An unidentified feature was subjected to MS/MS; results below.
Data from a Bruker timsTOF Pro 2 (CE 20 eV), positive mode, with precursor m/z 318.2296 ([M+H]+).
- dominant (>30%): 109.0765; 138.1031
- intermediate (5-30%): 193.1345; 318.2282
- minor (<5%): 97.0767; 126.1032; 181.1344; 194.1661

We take [M+H]+, so the intact neutral weighs 318.2296 - 1.0073 = 317.2223 Da.
Note: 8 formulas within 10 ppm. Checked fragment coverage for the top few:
C14H28FN5O2 -1.2 ppm, 100%
C17H27N5O +2.4 ppm, 100%
C15H32N3O2P -2.8 ppm, 100%
C16H31NO5 +6.6 ppm, 62%
C14H31N5OS -8.2 ppm, 91%
Fragment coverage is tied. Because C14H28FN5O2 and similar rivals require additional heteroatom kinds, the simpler C17H27N5O is chosen (+2.4 ppm; RDBE 7).
Assign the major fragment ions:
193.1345 C11H17N2O+, loss of C6H11N3
181.1344 C10H17N2O+, loss of C7H11N3
138.1031 C7H12N3+, loss of C10H16N2O
109.0765 C6H9N2+, loss of C11H19N3O
97.0767 C5H9N2+, loss of C12H19N3O
Fragment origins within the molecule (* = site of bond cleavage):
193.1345 *CC1CCOC1c1c(C)nn(C)c1C
181.1344 *C1CCOC1c1c(C)nn(C)c1C
138.1031 *CNCc1nccn1CC
97.0767 *c1nccn1CC
Pretty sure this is CCn1ccnc1CNCC1CCOC1c1c(C)nn(C)c1C - formula checks out as C17H27N5O.
